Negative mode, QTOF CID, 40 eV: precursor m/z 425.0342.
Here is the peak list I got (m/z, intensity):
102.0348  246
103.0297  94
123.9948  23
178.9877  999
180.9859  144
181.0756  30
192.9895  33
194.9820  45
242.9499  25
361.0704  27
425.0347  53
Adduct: [M-H]-
Neutral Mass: 426.0417
Precursor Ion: C19H13ClF3N2O2S-
Fragments: 178.9877 C7H3ClF3-; 103.0297 C6H3N2-; 102.0348 C7H4N-
Formula: C19H14ClF3N2O2S
Rdbe: 12
Groups: sulfonamide; benzene ring; pyridine; trifluoromethyl; aryl chloride
Smiles: O=S(=O)(NC(c1ccccc1)c1ccccn1)c1ccc(Cl)cc1C(F)(F)F
